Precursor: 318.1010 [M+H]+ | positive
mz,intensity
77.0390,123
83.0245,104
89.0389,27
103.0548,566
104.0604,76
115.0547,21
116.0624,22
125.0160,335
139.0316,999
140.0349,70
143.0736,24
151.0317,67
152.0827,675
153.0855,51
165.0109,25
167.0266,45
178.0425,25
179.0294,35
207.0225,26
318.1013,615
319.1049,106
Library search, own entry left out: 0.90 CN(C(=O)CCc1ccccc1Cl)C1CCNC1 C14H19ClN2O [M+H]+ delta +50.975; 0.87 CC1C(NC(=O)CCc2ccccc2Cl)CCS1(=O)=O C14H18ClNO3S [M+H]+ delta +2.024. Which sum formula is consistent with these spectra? C16H16ClN3O2. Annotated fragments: 152.0827 C7H10N3O+; 139.0316 C8H8Cl+; 125.0160 C7H6Cl+; 103.0548 C8H7+; 83.0245 C3H3N2O+; 77.0390 C6H5+. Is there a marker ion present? 125.0160 = chlorobenzyl; 77.0390 = phenyl. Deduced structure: CCCc1nc(-c2noc(CCc3cccc(Cl)c3)n2)co1. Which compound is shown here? 5-[2-(3-chlorophenyl)ethyl]-3-(2-propyl-1,3-oxazol-4-yl)-1,2,4-oxadiazole. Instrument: Bruker timsTOF Pro 2. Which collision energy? 20/40/60 eV combined. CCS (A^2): 169.7.
